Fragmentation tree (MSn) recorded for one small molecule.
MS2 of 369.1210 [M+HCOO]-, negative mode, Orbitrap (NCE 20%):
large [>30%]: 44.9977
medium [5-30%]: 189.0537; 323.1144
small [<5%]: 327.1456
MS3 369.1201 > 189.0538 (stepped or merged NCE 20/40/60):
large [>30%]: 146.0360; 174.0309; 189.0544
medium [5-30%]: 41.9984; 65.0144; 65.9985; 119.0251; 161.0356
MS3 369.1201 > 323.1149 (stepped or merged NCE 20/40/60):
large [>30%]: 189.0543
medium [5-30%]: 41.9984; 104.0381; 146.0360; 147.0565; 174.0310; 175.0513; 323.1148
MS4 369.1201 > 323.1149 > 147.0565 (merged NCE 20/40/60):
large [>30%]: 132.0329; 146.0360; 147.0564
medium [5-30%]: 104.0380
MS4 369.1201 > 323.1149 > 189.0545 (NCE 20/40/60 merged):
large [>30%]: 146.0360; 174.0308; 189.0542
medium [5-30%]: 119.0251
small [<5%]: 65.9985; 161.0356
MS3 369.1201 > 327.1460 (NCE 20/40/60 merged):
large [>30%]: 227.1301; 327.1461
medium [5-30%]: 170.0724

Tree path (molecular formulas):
C18H17N4O5- -(C9H10NO3)-> C9H7N3O2-
C18H17N4O5- -(CH2O2)-> C17H15N4O3- -(C9H8N2O2)-> C8H7N2O-
C18H17N4O5- -(CH2O2)-> C17H15N4O3- -(C8H8NO)-> C9H7N3O2-
- Which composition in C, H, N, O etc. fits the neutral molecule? C17H16N4O3
- Structure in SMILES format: Cn1cc(C(=O)NCc2ccc(C(N)=O)cc2)c(-c2ccoc2)n1
